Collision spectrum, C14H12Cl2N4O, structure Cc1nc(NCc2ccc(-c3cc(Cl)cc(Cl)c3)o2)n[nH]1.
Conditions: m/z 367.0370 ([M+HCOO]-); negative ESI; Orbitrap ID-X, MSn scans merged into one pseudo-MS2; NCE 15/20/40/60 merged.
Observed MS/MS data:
321.031 999 C14H11Cl2N4O-
186.972 287
175.062 993 C8H7N4O-
144.962 210 C6H3Cl2-
123.067 340
97.052 435 C3H5N4-
96.044 244 C3H4N4-
44.998 174
